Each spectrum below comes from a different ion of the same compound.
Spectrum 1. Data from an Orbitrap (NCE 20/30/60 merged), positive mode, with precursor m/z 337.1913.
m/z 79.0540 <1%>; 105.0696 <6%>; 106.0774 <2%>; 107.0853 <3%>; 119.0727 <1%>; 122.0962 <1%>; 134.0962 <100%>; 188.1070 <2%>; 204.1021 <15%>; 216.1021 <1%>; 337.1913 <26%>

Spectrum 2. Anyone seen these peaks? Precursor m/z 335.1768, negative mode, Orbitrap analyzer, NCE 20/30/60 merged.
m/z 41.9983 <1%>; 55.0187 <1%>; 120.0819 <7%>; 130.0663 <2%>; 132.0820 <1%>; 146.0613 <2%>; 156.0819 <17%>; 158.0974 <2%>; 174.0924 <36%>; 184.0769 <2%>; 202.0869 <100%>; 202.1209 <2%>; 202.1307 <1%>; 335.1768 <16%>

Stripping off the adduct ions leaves 336.1840 from 337.1913 as [M+H]+; 336.1841 from 335.1768 as [M-H]-.
Formula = C21H24N2O2
Fragments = from the [M+H]+ precursor, 204.1021 C12H14NO2+; 134.0962 C9H12N+; 105.0696 C8H9+
Smiles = Cc1ccc(NC(=O)C2CC(=O)N(c3ccc(C)cc3C)C2)c(C)c1
